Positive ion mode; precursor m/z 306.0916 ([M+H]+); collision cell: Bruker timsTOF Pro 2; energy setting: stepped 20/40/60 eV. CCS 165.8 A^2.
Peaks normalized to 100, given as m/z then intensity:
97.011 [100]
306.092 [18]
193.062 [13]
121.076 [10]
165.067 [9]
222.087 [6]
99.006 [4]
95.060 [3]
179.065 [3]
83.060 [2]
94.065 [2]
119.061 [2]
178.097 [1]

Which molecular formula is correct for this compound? C14H15N3O3S
Give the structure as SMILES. C(c1ccsc1)N1C(=O)CC(C(=O)O)C1c1cnn(C)c1
Assigned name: 2-(1-methyl-1H-pyrazol-4-yl)-5-oxo-1-[(thiophen-3-yl)methyl]pyrrolidine-3-carboxylic acid
